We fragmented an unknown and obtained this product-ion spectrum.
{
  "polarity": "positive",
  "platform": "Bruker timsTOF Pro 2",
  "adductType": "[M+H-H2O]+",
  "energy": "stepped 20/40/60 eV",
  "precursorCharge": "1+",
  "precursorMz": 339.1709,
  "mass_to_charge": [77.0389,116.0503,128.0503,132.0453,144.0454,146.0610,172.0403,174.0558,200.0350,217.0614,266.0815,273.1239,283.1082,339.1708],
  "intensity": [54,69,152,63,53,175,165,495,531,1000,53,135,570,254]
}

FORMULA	C20H24N2O4
GROUPS	carboxylic acid, amide, benzene ring
SMILES	CC(C)(C)NC(=O)c1cccc(NC(=O)C2C3C=CC(C3)C2C(=O)O)c1
NAME	3-{[3-(tert-butylcarbamoyl)phenyl]carbamoyl}bicyclo[2.2.1]hept-5-ene-2-carboxylic acid
